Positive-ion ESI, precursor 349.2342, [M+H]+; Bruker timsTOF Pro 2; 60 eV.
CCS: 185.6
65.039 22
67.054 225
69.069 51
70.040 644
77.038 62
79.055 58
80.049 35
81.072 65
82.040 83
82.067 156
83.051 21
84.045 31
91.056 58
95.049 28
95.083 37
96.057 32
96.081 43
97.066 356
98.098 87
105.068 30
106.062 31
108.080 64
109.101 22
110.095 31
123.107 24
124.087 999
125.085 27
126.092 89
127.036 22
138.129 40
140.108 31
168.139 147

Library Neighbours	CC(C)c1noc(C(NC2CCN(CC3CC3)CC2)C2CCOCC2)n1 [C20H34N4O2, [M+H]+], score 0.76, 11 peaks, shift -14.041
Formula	C17H28N6O2
Fragments	168.139 C10H18NO+, 124.087 C6H10N3+, 98.098 C6H12N+, 97.066 C6H9O+, 82.067 C5H8N+, 82.040 C3H4N3+, 70.040 C2H4N3+, 67.054 C5H7+
Smiles	CC(CCn1cncn1)NC(c1nc(C(C)C)no1)C1CCOCC1
